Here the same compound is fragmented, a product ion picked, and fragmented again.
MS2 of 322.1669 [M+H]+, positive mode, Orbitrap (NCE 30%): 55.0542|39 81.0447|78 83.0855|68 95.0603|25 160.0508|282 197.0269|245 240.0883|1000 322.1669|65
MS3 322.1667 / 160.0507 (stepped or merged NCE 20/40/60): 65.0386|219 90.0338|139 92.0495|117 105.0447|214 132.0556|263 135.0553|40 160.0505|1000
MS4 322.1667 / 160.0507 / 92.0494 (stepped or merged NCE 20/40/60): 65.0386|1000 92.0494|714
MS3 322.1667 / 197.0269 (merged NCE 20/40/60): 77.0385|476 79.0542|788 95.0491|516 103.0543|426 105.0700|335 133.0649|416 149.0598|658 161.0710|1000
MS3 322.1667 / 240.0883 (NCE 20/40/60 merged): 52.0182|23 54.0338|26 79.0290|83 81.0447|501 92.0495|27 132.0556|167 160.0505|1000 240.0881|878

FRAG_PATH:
C18H20N5O+, minus C10H14N2 gives C8H6N3O+
C18H20N5O+, minus C6H10 gives C12H10N5O+
Formula	C18H19N5O
Smiles	c1nccc(C(=O)Nc2nc3ccccc3n2C2CCCCC2)n1
Name	N-(1-cyclohexyl-1H-1,3-benzodiazol-2-yl)pyrimidine-4-carboxamide
